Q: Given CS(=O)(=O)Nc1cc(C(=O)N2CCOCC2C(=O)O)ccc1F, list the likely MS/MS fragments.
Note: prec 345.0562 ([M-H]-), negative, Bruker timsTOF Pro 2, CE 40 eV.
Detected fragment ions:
76.971 [0.10](CHO2S-) 78.986 [0.18](CH3O2S-) 109.034 [0.23] 110.042 [0.32](C6H5FN-) 125.028 [0.49] 153.023 [0.32] 154.031 [1.00] 164.035 [0.10] 172.995 [0.11](C6H4FNO2S-) 179.063 [0.17](C9H8FN2O-) 188.019 [0.66](C7H7FNO2S-) 205.099 [0.08](C11H13N2O2-) 222.081 [0.21](C11H11FN2O2-) 223.089 [0.56](C11H12FN2O2-) 232.009 [0.31] 301.068 [0.28](C12H14FN2O4S-).
CCS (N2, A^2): 170.7
